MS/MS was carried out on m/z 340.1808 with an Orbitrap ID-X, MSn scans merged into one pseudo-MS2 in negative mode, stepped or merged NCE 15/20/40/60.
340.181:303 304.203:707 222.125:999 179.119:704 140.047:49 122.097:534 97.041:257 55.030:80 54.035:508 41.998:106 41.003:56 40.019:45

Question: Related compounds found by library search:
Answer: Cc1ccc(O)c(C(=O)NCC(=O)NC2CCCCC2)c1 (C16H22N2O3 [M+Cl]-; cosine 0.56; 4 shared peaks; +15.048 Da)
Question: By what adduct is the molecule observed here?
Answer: [M+Cl]-
Question: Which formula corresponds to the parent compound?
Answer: C17H27N3O2
Question: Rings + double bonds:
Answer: 6
Question: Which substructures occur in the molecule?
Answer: pyrimidine
Question: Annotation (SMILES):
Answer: O=c1cc(NC)n(C2CCCCC2)c(=O)n1C1CCCCC1
